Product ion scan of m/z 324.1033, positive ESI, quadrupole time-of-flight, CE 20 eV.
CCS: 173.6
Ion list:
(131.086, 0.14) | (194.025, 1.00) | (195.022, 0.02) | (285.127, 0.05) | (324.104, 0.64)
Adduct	[M+Na]+
Neutral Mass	301.1136
Formula	C17H19NO2S
Fragments	194.025 C7H9NNaO2S+, 131.086 C10H11+
Smiles	Cc1ccc(S(=O)(=O)NC2CCc3cc(C)ccc32)cc1
